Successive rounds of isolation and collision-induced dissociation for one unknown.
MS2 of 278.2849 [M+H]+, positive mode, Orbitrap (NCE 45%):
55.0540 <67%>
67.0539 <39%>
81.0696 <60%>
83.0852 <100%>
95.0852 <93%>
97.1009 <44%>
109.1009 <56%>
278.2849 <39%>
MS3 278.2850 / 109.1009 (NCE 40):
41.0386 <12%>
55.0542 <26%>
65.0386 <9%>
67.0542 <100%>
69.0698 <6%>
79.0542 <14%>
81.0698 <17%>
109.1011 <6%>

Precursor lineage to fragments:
C19H36N+, minus C11H23N gives C8H13+
What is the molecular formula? C19H35N
What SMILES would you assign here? C1CCC(C(CC2CCCCN2)C2CCCCC2)CC1
Identified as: Perhexiline
